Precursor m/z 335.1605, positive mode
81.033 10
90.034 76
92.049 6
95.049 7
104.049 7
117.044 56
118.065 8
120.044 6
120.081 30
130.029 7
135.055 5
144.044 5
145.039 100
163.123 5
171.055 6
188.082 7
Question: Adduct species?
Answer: [M+H]+
Question: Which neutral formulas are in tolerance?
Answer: C18H26N2S2 (-1.5 ppm), C14H26ClF3O3 (+2.9 ppm), C18H18N6O (-2.9 ppm); 27 CHNOPSFCl formulas within 5 ppm
Question: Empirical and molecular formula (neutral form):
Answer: C18H18N6O
Question: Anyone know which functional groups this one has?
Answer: amide; aniline nitrogen; benzene ring; piperazine
Question: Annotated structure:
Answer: O=C(c1ccccc1-n1cnnn1)N1CCN(c2ccccc2)CC1
Question: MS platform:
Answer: Orbitrap ID-X
Question: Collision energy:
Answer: NCE 60
